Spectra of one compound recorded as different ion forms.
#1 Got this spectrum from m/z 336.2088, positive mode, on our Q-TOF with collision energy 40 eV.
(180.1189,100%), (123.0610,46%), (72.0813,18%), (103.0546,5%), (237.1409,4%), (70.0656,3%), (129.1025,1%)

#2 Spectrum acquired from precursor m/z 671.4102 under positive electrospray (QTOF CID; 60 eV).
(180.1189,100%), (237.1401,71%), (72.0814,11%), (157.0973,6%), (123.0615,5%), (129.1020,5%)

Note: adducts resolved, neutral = 335.2015 from 336.2088 as [M+H]+, 335.2015 from 671.4102 as [2M+H]+.
- What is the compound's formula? C18H26FN3O2
- Fragmentation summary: from the [2M+H]+ precursor, 237.1401 C13H18FN2O+; 180.1189 C11H15FN+; 157.0973 C7H13N2O2+; 129.1020 C6H13N2O+; 72.0814 C4H10N+
- Structure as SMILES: O=C(CNC(=O)C(N)C(C)C)N(CCc1cccc(F)c1)C1CC1
